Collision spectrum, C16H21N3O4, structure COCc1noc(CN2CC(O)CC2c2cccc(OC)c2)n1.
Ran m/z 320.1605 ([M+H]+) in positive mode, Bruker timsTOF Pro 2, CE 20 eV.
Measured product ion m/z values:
dominant: [206.1182 [C12H16NO2+]]
intermediate: [159.0816 [C11H11O+]; 188.1078 [C12H14NO+]]
minor: [320.1615 [C16H22N3O4+]]
Collision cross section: 176.4
